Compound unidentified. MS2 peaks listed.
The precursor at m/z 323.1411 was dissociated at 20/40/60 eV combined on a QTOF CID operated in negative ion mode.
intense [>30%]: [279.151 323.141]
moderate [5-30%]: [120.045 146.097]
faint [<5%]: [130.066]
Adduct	[M-H]-
Neutral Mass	324.1474
Fragments	279.151 C18H19N2O-, 146.097 C10H12N-, 120.045 C7H6NO-
Neutral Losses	CO2 (carbon dioxide) to 279.151
Formula	C19H20N2O3
Groups	carboxylic acid, amide, tertiary amine, benzene ring
Name	4-{[2-(1,2,3,4-tetrahydroisoquinolin-2-yl)ethyl]carbamoyl}benzoic acid
Smiles	O=C(O)c1ccc(C(=O)NCCN2CCc3ccccc3C2)cc1
